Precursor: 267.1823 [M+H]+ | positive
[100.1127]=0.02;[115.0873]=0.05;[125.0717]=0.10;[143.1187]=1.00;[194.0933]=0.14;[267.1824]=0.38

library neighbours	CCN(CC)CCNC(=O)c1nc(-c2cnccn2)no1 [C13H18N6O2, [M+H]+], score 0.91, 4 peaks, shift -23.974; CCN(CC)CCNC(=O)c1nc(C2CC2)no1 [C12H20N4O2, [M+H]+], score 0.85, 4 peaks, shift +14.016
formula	C13H22N4O2
smiles	CCN(CC)CCNC(=O)c1nnc(C2(C)CC2)o1
instrument	Bruker timsTOF Pro 2
collision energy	20 eV
ccs	168.8
